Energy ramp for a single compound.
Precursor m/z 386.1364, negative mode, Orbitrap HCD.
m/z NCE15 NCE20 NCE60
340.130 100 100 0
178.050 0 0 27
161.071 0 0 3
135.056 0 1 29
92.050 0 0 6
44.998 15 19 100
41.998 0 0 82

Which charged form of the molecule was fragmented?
[M+HCOO]-
Peak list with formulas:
340.130 C18H18N3O4-, 41.998 CNO-
Chemical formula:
C18H19N3O4
Proposed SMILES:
Cc1ccc(C(=O)NCCNC(=O)c2ccc3c(c2)OCCO3)cn1
Assigned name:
N-{2-[(2,3-dihydro-1,4-benzodioxin-6-ylcarbonyl)amino]ethyl}-6-methylpyridine-3-carboxamide
